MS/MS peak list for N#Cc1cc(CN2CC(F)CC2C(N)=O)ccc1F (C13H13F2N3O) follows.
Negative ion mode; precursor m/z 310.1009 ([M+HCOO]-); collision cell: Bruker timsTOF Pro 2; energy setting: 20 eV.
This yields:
minor [up to 5%] | 120.026 [C7H3FN-]
intermediate [5 to 30%] | 96.046 [C5H6NO-] / 161.052 [C9H6FN2-]
dominant [over 30%] | 185.052 [C11H6FN2-] / 201.083 [C12H10FN2-] / 244.089 [C13H11FN3O-] / 264.095 [C13H12F2N3O-]
